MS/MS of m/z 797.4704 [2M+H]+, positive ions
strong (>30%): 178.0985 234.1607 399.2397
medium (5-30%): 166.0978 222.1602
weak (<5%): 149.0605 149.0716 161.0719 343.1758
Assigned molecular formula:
C22H30N4O3
Key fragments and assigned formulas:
399.2397 C22H31N4O3+; 234.1607 C13H20N3O+; 222.1602 C12H20N3O+; 178.0985 C9H12N3O+; 166.0978 C8H12N3O+
Annotated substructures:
amide; lactam; methoxy; benzene ring; pyrazole
Predicted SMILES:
c1cc(C(=O)NCC2CC(=O)N(C(C)(C)C)C2c2cnn(C)c2)ccc1COC
MS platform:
Bruker timsTOF Pro 2
Collision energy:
stepped 20/40/60 eV
Collision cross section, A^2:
291.2
